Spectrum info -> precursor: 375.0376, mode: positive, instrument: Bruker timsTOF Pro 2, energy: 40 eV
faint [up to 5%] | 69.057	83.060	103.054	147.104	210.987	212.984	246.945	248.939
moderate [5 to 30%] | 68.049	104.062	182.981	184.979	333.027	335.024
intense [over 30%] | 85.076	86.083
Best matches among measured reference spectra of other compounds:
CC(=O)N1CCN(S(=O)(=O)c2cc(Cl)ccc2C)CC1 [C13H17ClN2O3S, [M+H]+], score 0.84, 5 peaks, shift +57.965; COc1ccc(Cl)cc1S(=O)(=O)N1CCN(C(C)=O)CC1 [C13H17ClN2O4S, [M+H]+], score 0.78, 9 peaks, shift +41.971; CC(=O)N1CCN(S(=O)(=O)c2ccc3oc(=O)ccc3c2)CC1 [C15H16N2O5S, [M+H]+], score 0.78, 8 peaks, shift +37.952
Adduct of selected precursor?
[M+H]+
What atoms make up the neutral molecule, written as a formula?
C14H19BrN2O3S
Write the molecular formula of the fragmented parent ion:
C14H20BrN2O3S+
Major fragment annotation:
333.027 C12H18BrN2O2S+; 182.981 C8H8Br+; 104.062 C8H8+; 86.083 C4H10N2+; 85.076 C4H9N2+; 68.049 C4H6N+
From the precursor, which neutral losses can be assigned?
C2H2O (ketene) to 333.027
Predicted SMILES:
CC(=O)N1CCN(S(=O)(=O)c2cc(C)c(C)cc2Br)CC1
